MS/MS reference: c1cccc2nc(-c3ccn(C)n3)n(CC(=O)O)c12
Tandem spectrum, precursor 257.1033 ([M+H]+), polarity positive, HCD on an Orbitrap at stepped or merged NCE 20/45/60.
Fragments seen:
(257.1033,100) = C13H13N4O2+;(169.0766,14);(198.0907,10);(211.0985,9) = C12H11N4+;(168.0688,9);(129.0451,7) = C8H5N2+;(155.0608,4);(213.1140,4) = C12H13N4+;(199.0984,4) = C11H11N4+;(170.0845,4);(143.0608,4) = C9H7N2+;(131.0608,3) = C8H7N2+;(156.0686,3);(83.0605,3) = C4H7N2+;(95.0494,3);(170.0715,3)
